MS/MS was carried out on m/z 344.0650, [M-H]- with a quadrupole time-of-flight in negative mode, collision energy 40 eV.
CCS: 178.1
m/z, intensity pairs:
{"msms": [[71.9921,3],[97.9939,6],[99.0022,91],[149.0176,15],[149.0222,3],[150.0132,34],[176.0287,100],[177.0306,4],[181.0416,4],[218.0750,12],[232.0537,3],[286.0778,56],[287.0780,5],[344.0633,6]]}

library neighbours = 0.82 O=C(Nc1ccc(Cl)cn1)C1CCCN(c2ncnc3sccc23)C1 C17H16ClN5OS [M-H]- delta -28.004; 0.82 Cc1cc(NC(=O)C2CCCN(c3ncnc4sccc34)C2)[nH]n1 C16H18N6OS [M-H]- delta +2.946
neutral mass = 345.0718
candidate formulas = C8H17Cl2N7O4 (+1.1 ppm), C15H15N5OS2 (+1.4 ppm), C9H17FN3O8P (-4.2 ppm), C17H16ClN3OS (+5.8 ppm), C12H11N9O2S (-9.8 ppm); 92 CHNOPSFCl formulas within 10 ppm
formula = C15H15N5OS2
precursor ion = C15H14N5OS2-
fragments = 176.0287 C8H6N3S-, 150.0132 C6H4N3S-, 99.0022 C3H3N2S-
groups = amide; piperidine; thiophene; thiazole; pyrimidine
smiles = O=C(Nc1nccs1)C1CCCN(c2ncnc3sccc23)C1
name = N-(1,3-thiazol-2-yl)-1-{thieno[2,3-d]pyrimidin-4-yl}piperidine-3-carboxamide
